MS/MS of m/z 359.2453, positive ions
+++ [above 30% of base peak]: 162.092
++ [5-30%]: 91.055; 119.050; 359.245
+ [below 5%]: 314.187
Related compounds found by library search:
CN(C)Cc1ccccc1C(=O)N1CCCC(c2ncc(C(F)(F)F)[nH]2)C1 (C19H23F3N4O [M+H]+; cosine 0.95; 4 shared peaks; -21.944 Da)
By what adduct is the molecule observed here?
[M+H]+
How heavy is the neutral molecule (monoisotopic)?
358.2369
Empirical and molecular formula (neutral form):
C20H30N4O2
Precursor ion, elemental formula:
C20H31N4O2+
Identify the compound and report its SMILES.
CN(C)Cc1ccccc1C(=O)N1CCN(C2CCCCNC2=O)CC1
Instrument:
Bruker timsTOF Pro 2
CE:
20/40/60 eV combined
CCS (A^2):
185.8
